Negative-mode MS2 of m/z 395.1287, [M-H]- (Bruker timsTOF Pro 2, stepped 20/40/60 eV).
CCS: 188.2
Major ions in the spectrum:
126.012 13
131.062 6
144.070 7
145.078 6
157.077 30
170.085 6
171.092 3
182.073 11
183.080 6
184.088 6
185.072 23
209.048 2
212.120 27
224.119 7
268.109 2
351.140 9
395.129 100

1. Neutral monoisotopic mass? 396.1353
2. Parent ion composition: C21H20ClN4O2-
3. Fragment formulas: 351.140 C20H20ClN4-; 224.119 C14H14N3-; 212.120 C13H14N3-; 185.072 C11H9N2O-; 182.073 C11H8N3-; 157.077 C10H9N2-; 144.070 C9H8N2-; 126.012 C6H5ClN-
4. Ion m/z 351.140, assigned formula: C20H20ClN4-
5. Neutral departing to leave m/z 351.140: CO2
6. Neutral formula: C21H21ClN4O2
7. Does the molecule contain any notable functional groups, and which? amide, lactam, benzene ring, imidazole, aryl chloride
8. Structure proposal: Cc1cccc2[nH]c(CCC(=O)NC3CCN(c4cccc(Cl)c4)C3=O)nc12
